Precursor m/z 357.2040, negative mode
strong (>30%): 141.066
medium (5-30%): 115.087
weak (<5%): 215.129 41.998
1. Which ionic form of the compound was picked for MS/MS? [M-H]-
2. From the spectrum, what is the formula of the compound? C18H26N6O2
3. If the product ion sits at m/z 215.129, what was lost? C6H10N2O2
4. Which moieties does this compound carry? amide, urea, pyridine, pyrazole
5. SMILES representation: CCCc1c(NC(=O)NC(CCC)C(N)=O)cnn1-c1cc(C)ccn1
6. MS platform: Orbitrap ID-X
7. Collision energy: NCE 20%
